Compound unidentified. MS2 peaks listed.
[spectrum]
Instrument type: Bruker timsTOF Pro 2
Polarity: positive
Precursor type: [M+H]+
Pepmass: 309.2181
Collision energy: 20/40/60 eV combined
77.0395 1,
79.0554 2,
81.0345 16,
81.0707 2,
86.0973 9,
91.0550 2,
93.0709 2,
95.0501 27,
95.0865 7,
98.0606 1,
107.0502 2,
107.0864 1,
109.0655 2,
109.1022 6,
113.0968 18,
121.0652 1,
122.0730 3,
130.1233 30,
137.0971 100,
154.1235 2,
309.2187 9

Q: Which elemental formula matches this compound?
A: C17H28N2O3
Q: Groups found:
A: urea, furan
Q: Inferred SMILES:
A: CC(NC(=O)NC(c1ccco1)C(C)(C)C)C1CCOCC1
